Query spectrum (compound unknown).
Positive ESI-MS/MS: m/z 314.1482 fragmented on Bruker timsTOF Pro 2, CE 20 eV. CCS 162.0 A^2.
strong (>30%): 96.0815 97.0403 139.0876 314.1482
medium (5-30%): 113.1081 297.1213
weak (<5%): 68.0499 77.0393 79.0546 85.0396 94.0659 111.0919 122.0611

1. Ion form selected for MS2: [M+H]+
2. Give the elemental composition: C15H18F3N3O
3. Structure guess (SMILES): NC12CCC1CN(C(=O)NCCc1cc(F)c(F)c(F)c1)C2
